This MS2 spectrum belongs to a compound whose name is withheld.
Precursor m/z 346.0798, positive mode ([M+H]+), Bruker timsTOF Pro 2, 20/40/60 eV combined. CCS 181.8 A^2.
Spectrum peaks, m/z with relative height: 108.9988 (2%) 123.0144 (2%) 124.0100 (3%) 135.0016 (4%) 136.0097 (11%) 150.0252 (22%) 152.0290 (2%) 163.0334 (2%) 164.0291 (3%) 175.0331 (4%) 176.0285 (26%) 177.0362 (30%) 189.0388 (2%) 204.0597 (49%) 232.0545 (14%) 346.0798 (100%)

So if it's [M+H]+, the molecule itself is 346.0798 - 1.0073 = 345.0725 Da.
Taking C15H15N5OS2 from the 94 candidates at 10 ppm (+2.1 ppm error, RDBE 11).
Taking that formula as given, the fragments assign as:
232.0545 C11H10N3OS+, loss of C4H6N2S
204.0597 C10H10N3S+, loss of C5H6N2OS
176.0285 C8H6N3S+, loss of C7H10N2OS
175.0331 C9H7N2S+, loss of C6H9N3OS
150.0252 C7H6N2S+, loss of C8H10N3OS
136.0097 C6H4N2S+, loss of C9H12N3OS
135.0016 C6H3N2S+, loss of C9H13N3OS
Fragments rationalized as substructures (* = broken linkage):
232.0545 *C(=O)C1CCCN1c1ncnc2sccc12
204.0597 *C1CCCN1c1ncnc2sccc12
176.0285 *CCN(*)c1ncnc2sccc12
136.0097 *c1ncnc2sccc12
Top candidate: N-(3-methyl-1,2-thiazol-4-yl)-1-{thieno[2,3-d]pyrimidin-4-yl}pyrrolidine-2-carboxamide, C15H15N5OS2, SMILES Cc1nscc1NC(=O)C1CCCN1c1ncnc2sccc12
